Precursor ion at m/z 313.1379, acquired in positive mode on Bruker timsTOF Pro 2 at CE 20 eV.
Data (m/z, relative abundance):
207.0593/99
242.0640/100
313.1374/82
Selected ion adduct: [M+H]+. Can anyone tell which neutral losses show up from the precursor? C4H9N (pyrrolidine) to 242.0640. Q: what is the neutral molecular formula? C18H20N2OS. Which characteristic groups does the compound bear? amide, benzene ring, pyridine, pyrrolidine. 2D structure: Cc1ccc(C)c(Sc2ncccc2C(=O)N2CCCC2)c1.
